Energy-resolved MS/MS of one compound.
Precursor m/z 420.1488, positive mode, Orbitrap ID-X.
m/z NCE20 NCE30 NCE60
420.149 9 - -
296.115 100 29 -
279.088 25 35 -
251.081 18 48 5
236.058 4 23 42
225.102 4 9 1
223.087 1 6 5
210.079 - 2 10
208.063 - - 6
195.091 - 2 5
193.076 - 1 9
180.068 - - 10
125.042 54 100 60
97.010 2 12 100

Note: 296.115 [C15H14N5O2+] is the top peak at low CE, replaced by 97.010 [C5H5S+] once the energy is high.
ADDUCT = [M+H]+
FRAGMENTS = 296.115 C15H14N5O2+, 279.088 C15H11N4O2+, 125.042 C7H9S+, 97.010 C5H5S+
FORMULA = C22H21N5O2S
SMILES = CCC(NC(=O)c1nnn(-c2ccccc2OC)c1-c1ccccn1)c1cccs1
